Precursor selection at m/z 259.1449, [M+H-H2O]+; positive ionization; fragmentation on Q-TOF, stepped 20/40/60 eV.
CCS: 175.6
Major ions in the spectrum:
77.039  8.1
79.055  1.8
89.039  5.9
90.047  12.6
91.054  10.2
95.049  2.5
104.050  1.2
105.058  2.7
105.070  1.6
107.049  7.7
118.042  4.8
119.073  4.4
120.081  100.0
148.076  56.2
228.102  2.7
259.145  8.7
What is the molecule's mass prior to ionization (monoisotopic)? 276.1474
m/z 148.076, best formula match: C9H10NO+
Which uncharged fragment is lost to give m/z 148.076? C6H9NO
So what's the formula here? C15H20N2O3
What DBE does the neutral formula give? 7
Deduced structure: CNC(=O)c1ccc(CNC(=O)C2CC(C)(O)C2)cc1
Best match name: 4-{[(3-hydroxy-3-methylcyclobutyl)formamido]methyl}-N-methylbenzamide
